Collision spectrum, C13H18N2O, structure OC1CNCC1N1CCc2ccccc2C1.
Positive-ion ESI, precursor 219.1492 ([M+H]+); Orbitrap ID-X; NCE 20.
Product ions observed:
      m/z      Int. Annotation
=============================
   68.049         3    C4H6N+
   86.060         4   C4H8NO+
  115.087         2 C5H11N2O+
  132.081         7   C9H10N+
  134.097        20   C9H12N+
  146.097         9  C10H12N+
  158.097         2  C11H12N+
  175.123        28 C11H15N2+
  201.139         4 C13H17N2+
  219.150       100 C13H19N2O+
